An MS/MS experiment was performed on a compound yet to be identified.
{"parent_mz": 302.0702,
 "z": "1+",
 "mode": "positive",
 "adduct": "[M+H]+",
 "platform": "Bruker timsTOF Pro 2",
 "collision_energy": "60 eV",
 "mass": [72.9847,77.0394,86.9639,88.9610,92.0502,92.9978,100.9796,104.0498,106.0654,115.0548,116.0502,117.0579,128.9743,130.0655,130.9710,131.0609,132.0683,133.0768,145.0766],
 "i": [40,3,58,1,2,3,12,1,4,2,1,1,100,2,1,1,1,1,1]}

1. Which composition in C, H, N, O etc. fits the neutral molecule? C15H12ClN3O2
2. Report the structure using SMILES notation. Cc1cc(NC(=O)c2ccoc2Cl)n(-c2ccccc2)n1
3. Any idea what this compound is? 2-chloro-N-(3-methyl-1-phenyl-1H-pyrazol-5-yl)furan-3-carboxamide
